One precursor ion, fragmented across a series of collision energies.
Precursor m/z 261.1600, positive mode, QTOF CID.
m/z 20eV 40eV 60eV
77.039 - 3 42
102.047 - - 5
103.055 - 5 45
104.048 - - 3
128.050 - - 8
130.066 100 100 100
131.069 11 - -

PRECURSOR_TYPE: [M+H]+. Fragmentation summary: 130.066 C9H8N+, 77.039 C6H5+. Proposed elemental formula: C15H20N2O2. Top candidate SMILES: CC(C)C(O)C(=O)N(C)Cc1cccc2[nH]ccc12.
